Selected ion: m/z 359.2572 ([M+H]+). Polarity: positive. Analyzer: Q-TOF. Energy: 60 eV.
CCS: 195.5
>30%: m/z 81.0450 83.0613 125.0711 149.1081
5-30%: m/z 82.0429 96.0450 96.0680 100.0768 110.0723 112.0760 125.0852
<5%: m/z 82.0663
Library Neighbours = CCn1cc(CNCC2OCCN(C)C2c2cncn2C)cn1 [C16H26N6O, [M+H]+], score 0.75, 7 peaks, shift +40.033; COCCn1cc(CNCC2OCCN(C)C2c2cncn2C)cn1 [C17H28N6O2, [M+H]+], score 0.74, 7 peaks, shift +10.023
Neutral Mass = 358.2481
Formula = C19H30N6O
Diagnostic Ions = 100.0768 = methylene-morpholinium
Smiles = CN1CCOC(CNCc2ccnn2C2CCCC2)C1c1cncn1C
